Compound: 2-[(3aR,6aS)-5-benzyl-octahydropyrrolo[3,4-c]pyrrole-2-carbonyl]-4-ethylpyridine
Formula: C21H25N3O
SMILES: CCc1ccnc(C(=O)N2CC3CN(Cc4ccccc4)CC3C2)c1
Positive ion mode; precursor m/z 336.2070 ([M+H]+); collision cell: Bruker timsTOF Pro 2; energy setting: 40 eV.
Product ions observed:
> 30 % at m/z 91.0553 [C7H7+].
5–30 % at m/z 106.0661 [C7H8N+]; 134.0609 [C8H8NO+]; 163.0874 [C9H11N2O+].
≤ 5 % at m/z 136.0766 [C8H10NO+]; 201.1028 [C12H13N2O+]; 244.1453 [C14H18N3O+]; 336.2082 [C21H26N3O+].
Collision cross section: 188.0
